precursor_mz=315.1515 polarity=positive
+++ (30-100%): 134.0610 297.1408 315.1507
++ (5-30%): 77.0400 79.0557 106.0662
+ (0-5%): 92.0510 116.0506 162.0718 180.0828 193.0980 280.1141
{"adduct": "[M+H]+", "neutral_mass": "314.1431", "candidate_formulas": "C15H20F2N2O3 (+0.1 ppm), C11H19FN8S (+1.5 ppm), C18H19FN2O2 (+3.7 ppm), C13H22N4O3S (+9.4 ppm); 40 CHNOPSFCl formulas within 10 ppm", "formula": "C18H19FN2O2", "groups": "amide, alcohol, tertiary amine, benzene ring, pyrrolidine, aryl fluoride", "name": "3-{[2-(3-fluorophenyl)-4-hydroxypyrrolidin-1-yl]methyl}benzamide", "smiles": "NC(=O)c1cccc(CN2CC(O)CC2c2cccc(F)c2)c1", "instrument": "Bruker timsTOF Pro 2", "collision_energy": "stepped 20/40/60 eV", "ccs": "174.1"}
